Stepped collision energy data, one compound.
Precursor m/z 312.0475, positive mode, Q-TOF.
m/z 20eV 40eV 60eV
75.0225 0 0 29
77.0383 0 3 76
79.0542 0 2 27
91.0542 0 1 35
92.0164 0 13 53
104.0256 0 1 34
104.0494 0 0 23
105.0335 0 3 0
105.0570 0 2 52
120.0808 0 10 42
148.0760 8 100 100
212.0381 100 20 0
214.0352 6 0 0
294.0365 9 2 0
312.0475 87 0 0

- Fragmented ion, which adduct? [M+H]+
- Which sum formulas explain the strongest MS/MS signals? 212.0381 C9H10NO3S+, 104.0494 C7H6N+, 92.0164 C2H6NOS+, 79.0542 C6H7+, 77.0383 C6H5+, 75.0225 C6H3+
- What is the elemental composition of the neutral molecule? C12H13N3O3S2
- Record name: 4-(dimethylsulfamoyl)-N-(1,3-thiazol-2-yl)benzamide
- SMILES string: CN(C)S(=O)(=O)c1ccc(C(=O)Nc2nccs2)cc1
